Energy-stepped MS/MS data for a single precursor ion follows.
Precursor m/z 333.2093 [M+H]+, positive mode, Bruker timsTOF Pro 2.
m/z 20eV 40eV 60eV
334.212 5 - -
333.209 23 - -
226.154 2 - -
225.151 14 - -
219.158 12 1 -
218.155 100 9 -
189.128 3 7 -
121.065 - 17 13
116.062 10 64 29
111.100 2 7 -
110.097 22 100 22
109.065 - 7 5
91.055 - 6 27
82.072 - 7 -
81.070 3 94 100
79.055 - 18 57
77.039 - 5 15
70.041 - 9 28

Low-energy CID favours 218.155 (C14H20NO+), whereas high-energy CID favours 81.070 (C6H9+).
Determine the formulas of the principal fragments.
225.151 C11H18FN4+; 218.155 C14H20NO+; 121.065 C8H9O+; 116.062 C4H7FN3+; 110.097 C7H12N+; 91.055 C7H7+; 81.070 C6H9+; 70.041 C2H4N3+
Which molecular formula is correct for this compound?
C18H25FN4O
Elucidated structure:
Cc1cccc(OC2CCCCC2NCc2ncnn2CCF)c1
